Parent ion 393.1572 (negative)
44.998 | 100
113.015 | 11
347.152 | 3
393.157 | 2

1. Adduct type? [M+HCOO]-
2. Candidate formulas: C16H25FO7 (+1.6 ppm), C17H21FN4O3 (-2.2 ppm), C17H24ClF3N2 (+2.8 ppm), C10H26FN4O6P (+4.6 ppm); 33 CHNOPSFCl formulas within 5 ppm
3. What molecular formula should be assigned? C17H21FN4O3
4. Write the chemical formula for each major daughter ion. 347.152 C17H20FN4O3-
5. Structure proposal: Cc1noc(C)c1CC(=O)NC1CCC(Oc2ncc(F)cn2)CC1
6. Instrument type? Orbitrap ID-X
7. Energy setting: NCE 15%
